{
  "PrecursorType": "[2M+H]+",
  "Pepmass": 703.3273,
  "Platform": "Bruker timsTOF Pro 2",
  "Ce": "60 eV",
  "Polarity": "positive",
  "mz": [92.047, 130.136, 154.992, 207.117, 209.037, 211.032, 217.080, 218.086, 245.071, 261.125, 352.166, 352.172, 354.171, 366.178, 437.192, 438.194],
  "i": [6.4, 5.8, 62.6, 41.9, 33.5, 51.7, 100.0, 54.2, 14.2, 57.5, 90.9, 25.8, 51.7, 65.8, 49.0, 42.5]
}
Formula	C19H26ClNO3
Smiles	CCCC1(CO)CCN(C(=O)c2ccc(OC3CCC3)cc2Cl)C1
